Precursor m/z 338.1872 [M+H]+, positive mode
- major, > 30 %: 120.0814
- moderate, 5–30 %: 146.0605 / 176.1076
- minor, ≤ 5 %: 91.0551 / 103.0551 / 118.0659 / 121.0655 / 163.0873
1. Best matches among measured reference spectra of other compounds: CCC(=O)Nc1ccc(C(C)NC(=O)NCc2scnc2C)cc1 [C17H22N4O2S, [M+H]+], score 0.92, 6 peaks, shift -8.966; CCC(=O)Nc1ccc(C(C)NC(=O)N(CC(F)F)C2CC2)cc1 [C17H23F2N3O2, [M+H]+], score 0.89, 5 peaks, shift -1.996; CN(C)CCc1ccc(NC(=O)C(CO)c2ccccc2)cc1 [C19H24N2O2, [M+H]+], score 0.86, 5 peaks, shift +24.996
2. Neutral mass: 337.1790
3. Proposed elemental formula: C20H23N3O2
4. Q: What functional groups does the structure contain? amide; urea; benzene ring
5. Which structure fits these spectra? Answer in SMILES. CCC(=O)Nc1ccc(C(C)NC(=O)N2Cc3ccccc3C2)cc1
6. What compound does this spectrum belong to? N-[1-(4-propanamidophenyl)ethyl]-2,3-dihydro-1H-isoindole-2-carboxamide
7. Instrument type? Bruker timsTOF Pro 2
8. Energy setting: 40 eV
9. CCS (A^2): 192.2
